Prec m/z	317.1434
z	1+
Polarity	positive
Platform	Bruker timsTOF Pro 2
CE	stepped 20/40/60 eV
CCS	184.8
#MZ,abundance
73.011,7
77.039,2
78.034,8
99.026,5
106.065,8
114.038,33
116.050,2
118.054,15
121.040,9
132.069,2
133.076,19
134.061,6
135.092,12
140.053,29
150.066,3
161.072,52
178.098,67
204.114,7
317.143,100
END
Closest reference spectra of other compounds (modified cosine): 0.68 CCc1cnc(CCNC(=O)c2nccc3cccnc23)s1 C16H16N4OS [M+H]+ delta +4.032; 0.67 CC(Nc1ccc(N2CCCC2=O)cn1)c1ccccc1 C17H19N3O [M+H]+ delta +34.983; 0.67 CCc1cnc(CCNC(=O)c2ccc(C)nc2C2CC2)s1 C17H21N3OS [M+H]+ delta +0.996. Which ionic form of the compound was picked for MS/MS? [M+H]+. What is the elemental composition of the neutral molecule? C16H20N4OS. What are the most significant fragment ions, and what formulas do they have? 178.098 C9H12N3O+, 161.072 C9H9N2O+, 140.053 C7H10NS+, 133.076 C8H9N2+, 114.038 C5H8NS+. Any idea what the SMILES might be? Cc1nc(C)c(C(C)NC(=O)c2ccc(NC3CC3)nc2)s1.
